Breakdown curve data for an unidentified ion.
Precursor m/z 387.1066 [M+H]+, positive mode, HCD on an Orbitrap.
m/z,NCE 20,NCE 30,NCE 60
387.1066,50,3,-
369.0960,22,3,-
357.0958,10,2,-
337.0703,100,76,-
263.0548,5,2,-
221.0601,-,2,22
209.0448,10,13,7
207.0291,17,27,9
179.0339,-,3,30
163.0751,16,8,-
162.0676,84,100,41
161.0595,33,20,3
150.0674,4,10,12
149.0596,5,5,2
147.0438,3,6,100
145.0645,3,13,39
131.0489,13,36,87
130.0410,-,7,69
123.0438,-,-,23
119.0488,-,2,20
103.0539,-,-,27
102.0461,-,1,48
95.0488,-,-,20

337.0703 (C19H13O6+) dominates at low energy and 147.0438 (C9H7O2+) at high energy.
Fragments: 369.0960 C20H17O7+, 337.0703 C19H13O6+, 209.0448 C10H9O5+, 207.0291 C10H7O5+, 179.0339 C9H7O4+, 163.0751 C10H11O2+, 162.0676 C10H10O2+, 161.0595 C10H9O2+
Formula: C20H18O8
Smiles: COc1cc(C2Oc3c(OC)cc4ccc(=O)oc4c3OC2CO)ccc1O
Name: Cleomiscosin A
Reported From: Hibiscus taiwanensis, Brucea javanica, Jatropha multifida and others
